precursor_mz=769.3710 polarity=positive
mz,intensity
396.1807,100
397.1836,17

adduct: [2M+Na]+
formula: C19H24FN5O2
instrument: Bruker timsTOF Pro 2
collision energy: 20 eV
ccs: 261.6
